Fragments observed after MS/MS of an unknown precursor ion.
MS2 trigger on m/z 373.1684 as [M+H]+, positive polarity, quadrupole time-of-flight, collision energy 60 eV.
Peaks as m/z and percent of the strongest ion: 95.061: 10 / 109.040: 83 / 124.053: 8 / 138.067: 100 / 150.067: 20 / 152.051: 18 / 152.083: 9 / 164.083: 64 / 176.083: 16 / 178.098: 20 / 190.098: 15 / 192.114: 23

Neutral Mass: 372.1598
Precursor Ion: C19H22FN4O3+
Fragments: 152.051 C8H7FNO+
Formula: C19H21FN4O3
Rdbe: 11
Groups: amide, methoxy, aniline nitrogen, benzene ring, piperidine, pyrimidine, aryl fluoride
Smiles: COc1ccnc(N2CCC(C(=O)N3CCOc4cccc(F)c43)CC2)n1
